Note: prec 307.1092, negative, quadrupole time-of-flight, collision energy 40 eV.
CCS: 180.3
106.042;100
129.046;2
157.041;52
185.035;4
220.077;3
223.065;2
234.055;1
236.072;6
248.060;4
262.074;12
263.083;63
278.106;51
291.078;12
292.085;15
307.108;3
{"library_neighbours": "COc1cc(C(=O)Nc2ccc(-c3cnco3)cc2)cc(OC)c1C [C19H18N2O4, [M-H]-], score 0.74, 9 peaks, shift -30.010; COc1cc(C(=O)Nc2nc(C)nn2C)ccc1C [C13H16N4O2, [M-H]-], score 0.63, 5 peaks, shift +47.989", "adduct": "[M-H]-", "formula": "C18H16N2O3", "fragments": "292.085 C17H12N2O3-; 291.078 C17H11N2O3-; 278.106 C17H14N2O2-; 263.083 C16H11N2O2-; 262.074 C16H10N2O2-; 185.035 C10H5N2O2-; 157.041 C9H5N2O-; 106.042 C7H6O-", "smiles": "c1(-c2ccc(NC(=O)c3ccc(C)c(OC)c3)cc2)cnco1"}
